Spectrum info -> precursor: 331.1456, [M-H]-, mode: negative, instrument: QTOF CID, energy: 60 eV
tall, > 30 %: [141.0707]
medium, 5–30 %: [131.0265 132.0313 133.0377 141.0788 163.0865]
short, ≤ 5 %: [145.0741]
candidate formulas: C14H25F4O2P (+0.1 ppm), C21H20N2O2 (+1.2 ppm), C13H21F5N2O2 (+1.7 ppm); 52 CHNOPSFCl formulas within 10 ppm
formula: C21H20N2O2
precursor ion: C21H19N2O2-
fragments: 163.0865 C9H11N2O-, 141.0707 C11H9-
rdbe: 13
smiles: CN(C)C(=O)c1ccc(NC(=O)Cc2cccc3ccccc23)cc1
